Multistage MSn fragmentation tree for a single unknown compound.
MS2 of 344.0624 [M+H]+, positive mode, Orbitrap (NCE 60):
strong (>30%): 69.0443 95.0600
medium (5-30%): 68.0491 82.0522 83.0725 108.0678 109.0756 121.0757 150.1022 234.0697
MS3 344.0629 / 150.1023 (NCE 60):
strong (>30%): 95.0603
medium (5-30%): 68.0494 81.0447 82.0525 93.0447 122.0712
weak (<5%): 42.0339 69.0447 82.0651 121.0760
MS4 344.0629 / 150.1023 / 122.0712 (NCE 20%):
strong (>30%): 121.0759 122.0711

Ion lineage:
C14H16ClFN3O2S+, minus C6H4ClFO2S gives C8H12N3+, minus C2H4 gives C6H8N3+
Give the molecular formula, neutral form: C14H15ClFN3O2S. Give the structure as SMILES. O=S(=O)(c1cc(Cl)ccc1F)N1CCCC(c2ncc[nH]2)C1.
